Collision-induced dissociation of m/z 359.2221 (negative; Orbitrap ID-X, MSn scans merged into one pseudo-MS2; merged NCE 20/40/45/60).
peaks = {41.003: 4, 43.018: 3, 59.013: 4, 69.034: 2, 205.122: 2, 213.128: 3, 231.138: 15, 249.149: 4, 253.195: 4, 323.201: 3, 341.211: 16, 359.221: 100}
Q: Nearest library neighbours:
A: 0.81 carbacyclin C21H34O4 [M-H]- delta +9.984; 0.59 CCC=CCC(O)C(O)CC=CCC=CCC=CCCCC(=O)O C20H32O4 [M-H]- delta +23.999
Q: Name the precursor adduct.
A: [M-H]-
Q: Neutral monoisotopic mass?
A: 360.2301
Q: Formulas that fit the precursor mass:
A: C23H33FS (+1.9 ppm), C22H32O4 (-1.9 ppm), C15H29FN6O3 (+2.4 ppm), C10H30ClFN10O (+4.8 ppm); 13 CHNOPSFCl formulas within 5 ppm
Q: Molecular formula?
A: C22H32O4
Q: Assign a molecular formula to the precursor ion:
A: C22H31O4-
Q: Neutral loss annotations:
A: H2O (water) to 341.211
Q: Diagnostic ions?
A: 59.013 = acetate or sugar cross-ring ion
Q: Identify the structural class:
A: Lipids and lipid-like molecules > Fatty Acyls > Eicosanoids
Q: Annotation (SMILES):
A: CC#CCC(C)C(O)C=CC1C(O)CC2CC(=CCCCC(=O)O)CC21
Q: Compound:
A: Iloprost
